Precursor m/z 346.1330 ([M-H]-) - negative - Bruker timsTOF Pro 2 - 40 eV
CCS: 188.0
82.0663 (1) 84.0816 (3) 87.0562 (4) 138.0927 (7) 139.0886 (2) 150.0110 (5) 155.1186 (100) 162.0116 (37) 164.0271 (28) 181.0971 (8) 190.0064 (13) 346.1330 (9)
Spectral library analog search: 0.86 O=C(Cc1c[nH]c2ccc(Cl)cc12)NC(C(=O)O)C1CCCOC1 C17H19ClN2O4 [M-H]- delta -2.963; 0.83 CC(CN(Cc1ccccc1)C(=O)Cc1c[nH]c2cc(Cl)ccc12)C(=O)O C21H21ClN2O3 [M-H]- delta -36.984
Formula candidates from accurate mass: C18H22ClN3O2 (+0.6 ppm), C13H22FN5O3S (-7.1 ppm), C11H16F3N9O (-7.8 ppm), C9H23F2N7OS2 (+8.4 ppm); 64 CHNOPSFCl formulas within 10 ppm
Best-fit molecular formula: C18H22ClN3O2
Calculated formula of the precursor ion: C18H21ClN3O2-
Interpreted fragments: 190.0064 C10H5ClNO-; 181.0971 C9H13N2O2-; 164.0271 C9H7ClN-; 162.0116 C9H5ClN-; 155.1186 C8H15N2O-
Functional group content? amide; benzene ring; indole; aryl chloride
Identify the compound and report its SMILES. c12cc(Cl)ccc1c(CC(=O)NC(C)C(=O)NC1CCCC1)c[nH]2
